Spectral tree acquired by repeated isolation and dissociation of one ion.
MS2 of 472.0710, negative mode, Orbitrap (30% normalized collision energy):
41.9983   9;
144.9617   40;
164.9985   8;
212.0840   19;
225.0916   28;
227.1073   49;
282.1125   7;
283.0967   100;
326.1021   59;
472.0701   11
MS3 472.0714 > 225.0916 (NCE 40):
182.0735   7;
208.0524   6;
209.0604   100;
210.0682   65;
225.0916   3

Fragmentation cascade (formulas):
C24H20Cl2NO5- -(C9H7Cl2NO3)-> C15H13O2-
{"adduct": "[M-H]-", "formula": "C24H21Cl2NO5", "smiles": "COc1cccc(OC)c1-c1ccc(CC(NC(=O)c2c(Cl)cccc2Cl)C(=O)O)cc1"}
